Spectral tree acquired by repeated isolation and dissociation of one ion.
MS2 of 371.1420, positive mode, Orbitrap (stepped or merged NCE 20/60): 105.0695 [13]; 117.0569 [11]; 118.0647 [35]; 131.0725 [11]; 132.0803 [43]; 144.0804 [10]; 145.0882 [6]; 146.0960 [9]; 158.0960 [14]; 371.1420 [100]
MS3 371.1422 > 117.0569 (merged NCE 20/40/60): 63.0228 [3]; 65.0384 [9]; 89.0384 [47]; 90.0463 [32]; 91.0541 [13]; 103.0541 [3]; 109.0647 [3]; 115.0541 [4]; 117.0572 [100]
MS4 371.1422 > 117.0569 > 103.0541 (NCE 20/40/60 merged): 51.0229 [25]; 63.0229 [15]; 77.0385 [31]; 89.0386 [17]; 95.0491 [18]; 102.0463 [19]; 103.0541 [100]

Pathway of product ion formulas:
C20H23N2O3S+ -(C12H16NO3S)-> C8H7N+ -(N)-> C8H7+
1. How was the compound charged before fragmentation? [M+H]+
2. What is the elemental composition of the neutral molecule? C20H22N2O3S
3. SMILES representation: Cc1ccc(N2C(=O)N(c3cccc(C)c3C)C3CS(=O)(=O)CC32)cc1
